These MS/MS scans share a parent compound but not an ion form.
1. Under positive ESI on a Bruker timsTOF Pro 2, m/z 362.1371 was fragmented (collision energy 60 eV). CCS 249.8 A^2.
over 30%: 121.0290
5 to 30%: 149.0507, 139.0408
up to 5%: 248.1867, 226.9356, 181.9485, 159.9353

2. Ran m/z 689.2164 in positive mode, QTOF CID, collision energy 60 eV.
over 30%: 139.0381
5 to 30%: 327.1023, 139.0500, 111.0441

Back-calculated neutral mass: 344.1033 from 362.1371 as [M+NH4]+, 344.1046 from 689.2164 as [2M+H]+.
{"formula": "C14H20N2O6S", "fragments": "from the [M+NH4]+ precursor, 149.0507 C5H11NO2S+; 121.0290 C7H5O2+", "smiles": "Cc1oc(CN(C)C(=O)C2CCCN2S(C)(=O)=O)cc1C(=O)O"}
